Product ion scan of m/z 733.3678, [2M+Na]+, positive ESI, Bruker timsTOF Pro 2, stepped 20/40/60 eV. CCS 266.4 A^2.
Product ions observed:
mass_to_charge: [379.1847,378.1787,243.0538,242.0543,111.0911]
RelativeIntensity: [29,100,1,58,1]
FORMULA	C20H25N3O3
FRAGMENTS	378.1787 C20H25N3NaO3+; 242.0543 C10H9N3NaO3+
RDBE	10
SMILES	CC1(C)C2CCC1(C)C(OC(=O)CCc1nc(-c3cccnc3)no1)C2
